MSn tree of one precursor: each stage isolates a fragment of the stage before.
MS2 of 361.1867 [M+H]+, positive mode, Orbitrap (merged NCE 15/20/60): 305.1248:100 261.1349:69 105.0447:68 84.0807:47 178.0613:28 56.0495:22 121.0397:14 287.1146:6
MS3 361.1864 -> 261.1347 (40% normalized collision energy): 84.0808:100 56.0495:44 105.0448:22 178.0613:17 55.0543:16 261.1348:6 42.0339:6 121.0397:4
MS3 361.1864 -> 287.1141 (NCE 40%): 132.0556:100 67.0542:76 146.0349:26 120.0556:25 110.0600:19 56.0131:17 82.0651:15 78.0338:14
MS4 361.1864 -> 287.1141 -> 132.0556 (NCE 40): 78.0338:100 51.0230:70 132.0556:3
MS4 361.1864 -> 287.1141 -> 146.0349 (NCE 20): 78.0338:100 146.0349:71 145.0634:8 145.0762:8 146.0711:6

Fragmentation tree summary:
C18H25N4O4+ -(C5H8O2)-> C13H17N4O2+
C18H25N4O4+ -(C4H10O)-> C14H15N4O3+ -(C7H9NO3)-> C7H6N3+
C18H25N4O4+ -(C4H10O)-> C14H15N4O3+ -(C7H11NO2)-> C7H4N3O+
Formula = C18H24N4O4
Class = Piperidines / Piperidinecarboxylic acids and derivatives
Smiles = CC(C)(C)OC(=O)N1CCC(OCc2nc(-c3ccncc3)no2)CC1
